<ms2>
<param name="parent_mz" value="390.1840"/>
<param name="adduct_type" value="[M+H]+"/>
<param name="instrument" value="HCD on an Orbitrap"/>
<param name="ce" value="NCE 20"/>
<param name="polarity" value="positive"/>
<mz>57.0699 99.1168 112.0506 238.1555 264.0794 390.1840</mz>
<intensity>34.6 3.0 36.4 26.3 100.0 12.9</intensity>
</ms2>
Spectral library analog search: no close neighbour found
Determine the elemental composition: C17H25F2N3O5
Formula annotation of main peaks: 264.0794 C9H12F2N3O4+, 112.0506 C4H6N3O+, 57.0699 C4H9+
Characteristic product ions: 57.0699 = butyl cation
Which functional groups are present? amide, alcohol, pyrimidine
Structure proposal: CCCC(CCC)C(=O)Nc1ccn(C2OC(CO)C(O)C2(F)F)c(=O)n1
